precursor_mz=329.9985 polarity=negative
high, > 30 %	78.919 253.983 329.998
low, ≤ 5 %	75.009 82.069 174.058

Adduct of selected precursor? [M-H]-. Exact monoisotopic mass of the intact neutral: 331.0055. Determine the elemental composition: C12H14BrNO5. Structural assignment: c1(C(=O)N2CCCC2(COC)C(=O)O)coc(Br)c1. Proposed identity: 1-(5-bromofuran-3-carbonyl)-2-(methoxymethyl)pyrrolidine-2-carboxylic acid. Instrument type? Bruker timsTOF Pro 2. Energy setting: 20 eV. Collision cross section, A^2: 163.9.
